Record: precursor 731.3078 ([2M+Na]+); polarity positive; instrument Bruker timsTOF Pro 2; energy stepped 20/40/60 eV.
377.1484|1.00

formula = C20H22N2O4
rdbe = 11
